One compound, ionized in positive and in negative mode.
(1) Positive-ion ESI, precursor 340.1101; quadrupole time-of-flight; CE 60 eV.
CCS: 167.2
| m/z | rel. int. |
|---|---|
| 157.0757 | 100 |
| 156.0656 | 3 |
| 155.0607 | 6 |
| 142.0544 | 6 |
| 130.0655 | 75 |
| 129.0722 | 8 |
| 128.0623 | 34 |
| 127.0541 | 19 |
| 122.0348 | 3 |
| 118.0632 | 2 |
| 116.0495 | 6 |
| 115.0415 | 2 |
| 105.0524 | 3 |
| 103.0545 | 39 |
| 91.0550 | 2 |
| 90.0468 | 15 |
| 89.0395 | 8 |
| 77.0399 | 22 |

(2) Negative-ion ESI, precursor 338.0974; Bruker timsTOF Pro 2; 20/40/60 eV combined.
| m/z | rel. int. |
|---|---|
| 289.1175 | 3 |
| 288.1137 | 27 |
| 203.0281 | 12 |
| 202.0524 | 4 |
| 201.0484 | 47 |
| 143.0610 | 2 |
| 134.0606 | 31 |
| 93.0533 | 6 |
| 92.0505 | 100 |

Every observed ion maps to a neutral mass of 339.1028 from 340.1101 as [M+H]+, 339.1047 from 338.0974 as [M-H]-.
1. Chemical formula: C18H17N3O2S
2. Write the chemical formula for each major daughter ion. from the [M+H]+ precursor, 157.0757 C10H9N2+; 155.0607 C10H7N2+; 90.0468 C7H6+; 89.0395 C7H5+; 77.0399 C6H5+
3. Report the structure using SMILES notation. O=C(CS(=O)Cc1ccc(-n2cccn2)cc1)Nc1ccccc1
4. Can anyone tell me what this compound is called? N-phenyl-2-{[4-(1H-pyrazol-1-yl)phenyl]methanesulfinyl}acetamide
